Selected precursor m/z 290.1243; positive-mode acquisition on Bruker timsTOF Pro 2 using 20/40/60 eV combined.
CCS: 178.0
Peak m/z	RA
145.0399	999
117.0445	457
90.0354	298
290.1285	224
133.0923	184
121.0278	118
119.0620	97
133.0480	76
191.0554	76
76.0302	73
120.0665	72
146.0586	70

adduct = [M+H]+
formula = C13H15N5O3
smiles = CCCN(CC(=O)O)C(=O)c1ccc(-n2cnnn2)cc1
name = 2-{N-propyl-1-[4-(1H-1,2,3,4-tetrazol-1-yl)phenyl]formamido}acetic acid
